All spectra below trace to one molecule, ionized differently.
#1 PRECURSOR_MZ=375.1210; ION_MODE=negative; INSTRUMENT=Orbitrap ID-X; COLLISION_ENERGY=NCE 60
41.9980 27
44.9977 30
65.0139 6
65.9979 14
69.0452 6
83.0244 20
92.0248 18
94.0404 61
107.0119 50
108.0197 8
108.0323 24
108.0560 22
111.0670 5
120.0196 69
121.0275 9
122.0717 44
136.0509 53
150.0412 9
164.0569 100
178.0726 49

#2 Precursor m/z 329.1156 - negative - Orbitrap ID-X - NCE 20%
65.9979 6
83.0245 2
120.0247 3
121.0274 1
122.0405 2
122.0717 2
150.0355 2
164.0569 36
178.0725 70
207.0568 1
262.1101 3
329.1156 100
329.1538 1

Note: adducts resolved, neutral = 330.1228 from 375.1210 as [M+HCOO]-; 330.1229 from 329.1156 as [M-H]-.
Q: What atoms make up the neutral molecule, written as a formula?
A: C15H15FN6O2
Q: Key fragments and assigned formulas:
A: from the [M-H]- precursor, 178.0725 C7H8N5O-; 164.0569 C6H6N5O-
Q: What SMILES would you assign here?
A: CCn1nnc2c(=O)n(CC(=O)NCc3ccc(F)cc3)cnc21
